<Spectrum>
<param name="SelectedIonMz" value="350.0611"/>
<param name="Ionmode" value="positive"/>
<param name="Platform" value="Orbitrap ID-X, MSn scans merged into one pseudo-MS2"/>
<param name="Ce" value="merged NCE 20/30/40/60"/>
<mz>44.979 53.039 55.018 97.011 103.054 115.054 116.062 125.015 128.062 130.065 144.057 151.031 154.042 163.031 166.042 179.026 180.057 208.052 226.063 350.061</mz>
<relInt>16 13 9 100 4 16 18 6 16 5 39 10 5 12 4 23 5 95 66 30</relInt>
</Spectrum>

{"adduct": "[M+H]+", "candidate_formulas": "C17H16ClNO3S (-0.3 ppm), C8H18ClFN5O3PS (-0.7 ppm), C14H14ClF2NO5 (+2.8 ppm), C18H11F4NS (-2.9 ppm); 52 CHNOPSFCl formulas within 5 ppm", "formula": "C17H16ClNO3S", "fragments": "226.063 C11H13ClNO2+, 208.052 C11H11ClNO+, 97.011 C5H5S+", "diagnostic_ions": "125.015 = chlorobenzyl", "name": "(3S,4R)-4-(4-chlorophenyl)-1-[2-(thiophen-3-yl)acetyl]pyrrolidine-3-carboxylic acid", "smiles": "O=C(O)C1CN(C(=O)Cc2ccsc2)CC1c1ccc(Cl)cc1"}
